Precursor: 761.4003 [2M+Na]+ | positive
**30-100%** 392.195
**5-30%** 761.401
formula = C21H27N3O3
precursor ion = C42H54N6NaO6+
fragments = 392.195 C21H27N3NaO3+
instrument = Bruker timsTOF Pro 2
collision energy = 20 eV
ccs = 281.9
